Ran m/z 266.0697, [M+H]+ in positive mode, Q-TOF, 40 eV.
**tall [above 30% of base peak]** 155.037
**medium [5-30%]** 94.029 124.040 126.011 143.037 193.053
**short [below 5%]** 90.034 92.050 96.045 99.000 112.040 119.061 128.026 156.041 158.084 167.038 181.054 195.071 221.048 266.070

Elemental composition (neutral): C12H12ClN3O2. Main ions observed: 193.053 C10H10ClN2+, 155.037 C7H8ClN2+, 143.037 C6H8ClN2+, 126.011 C6H5ClN+, 124.040 C6H6NO2+, 112.040 C5H6NO2+, 94.029 C5H4NO+. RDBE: 8. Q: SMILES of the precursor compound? Cc1ccnc(N2CC3C(=O)NC(=O)C3C2)c1Cl. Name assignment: (3aR,6aS)-5-(3-chloro-4-methylpyridin-2-yl)-octahydropyrrolo[3,4-c]pyrrole-1,3-dione.
